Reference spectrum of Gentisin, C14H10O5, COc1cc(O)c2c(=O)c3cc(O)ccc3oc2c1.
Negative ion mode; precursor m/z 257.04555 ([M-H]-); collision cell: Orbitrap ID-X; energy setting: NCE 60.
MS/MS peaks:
242.02104 100 [C13H6O5-]
214.02605 74 [C12H6O4-]
186.03122 26
158.03636 25
172.01559 20
59.01325 9
71.01320 8
170.03668 7
144.02081 5
198.03174 4 [C12H6O3-]
